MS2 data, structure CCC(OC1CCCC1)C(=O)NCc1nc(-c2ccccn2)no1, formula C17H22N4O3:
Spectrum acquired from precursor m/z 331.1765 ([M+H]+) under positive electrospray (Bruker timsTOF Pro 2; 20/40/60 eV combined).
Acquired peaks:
78.034 26 C5H4N+
105.045 15
120.056 29 C6H6N3+
148.051 67 C7H6N3O+
177.078 100 C8H9N4O+
263.114 92 C12H15N4O3+
331.177 9 C17H23N4O3+
CCS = 188.4
